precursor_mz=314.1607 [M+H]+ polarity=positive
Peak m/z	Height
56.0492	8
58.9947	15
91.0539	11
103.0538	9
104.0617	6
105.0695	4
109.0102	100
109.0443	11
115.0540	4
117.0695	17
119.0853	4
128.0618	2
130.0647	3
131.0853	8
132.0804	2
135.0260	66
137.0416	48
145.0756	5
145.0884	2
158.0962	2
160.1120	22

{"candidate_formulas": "C16H27NOS2 (+0.1 ppm), C13H23ClF3N3 (+0.5 ppm), C11H20ClN9 (+1.3 ppm), C16H19N5O2 (-1.4 ppm), C10H25Cl2N7 (-4.6 ppm); 13 CHNOPSFCl formulas within 5 ppm", "formula": "C16H19N5O2", "precursor_ion": "C16H20N5O2+", "groups": "amide, pyrrolidine", "smiles": "c1c(C(=O)N2CC3CN(c4ccc(C)nn4)CC3C2)noc1C", "instrument": "Orbitrap ID-X", "collision_energy": "NCE 60%"}
